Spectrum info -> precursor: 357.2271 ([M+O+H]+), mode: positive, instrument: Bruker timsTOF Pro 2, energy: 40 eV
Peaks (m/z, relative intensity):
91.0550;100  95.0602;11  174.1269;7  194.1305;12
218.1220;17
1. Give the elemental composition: C20H28N4O
2. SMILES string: n1(C)cc(CN(CC)C(=O)C2CCN(Cc3ccccc3)CC2)cn1
